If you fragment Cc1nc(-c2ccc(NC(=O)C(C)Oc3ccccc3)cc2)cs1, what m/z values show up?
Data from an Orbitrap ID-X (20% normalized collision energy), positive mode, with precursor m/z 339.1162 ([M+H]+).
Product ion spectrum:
Big peaks, > 30 %: m/z 339.1157 [C19H19N2O2S+]
Mid-size peaks, 5–30 %: m/z 245.0745 [C13H13N2OS+]	246.0821 [C13H14N2OS+]
Small peaks, ≤ 5 %: m/z 121.0647 [C8H9O+]	191.0637 [C10H11N2S+]
